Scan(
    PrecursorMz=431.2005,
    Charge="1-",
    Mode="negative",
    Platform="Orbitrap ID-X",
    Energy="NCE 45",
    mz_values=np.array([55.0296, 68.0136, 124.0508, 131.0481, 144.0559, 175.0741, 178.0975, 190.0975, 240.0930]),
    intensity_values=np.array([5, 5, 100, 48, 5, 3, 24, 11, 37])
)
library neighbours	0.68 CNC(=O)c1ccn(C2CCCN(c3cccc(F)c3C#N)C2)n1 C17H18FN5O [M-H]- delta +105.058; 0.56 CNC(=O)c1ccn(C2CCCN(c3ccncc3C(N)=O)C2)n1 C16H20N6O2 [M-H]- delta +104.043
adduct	[M-H]-
candidate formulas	C21H34FO6P (+0.2 ppm), C24H25FN6O (+0.9 ppm), C21H26F2N6O2 (-1.7 ppm), C20H39ClF2OS2 (-4.9 ppm); 74 CHNOPSFCl formulas within 5 ppm
formula	C24H25FN6O
class	Benzimidazoles
smiles	CN(c1nccc(=O)[nH]1)C1CCN(c2nc3ccccc3n2Cc2ccc(F)cc2)CC1
name	Mizolastine
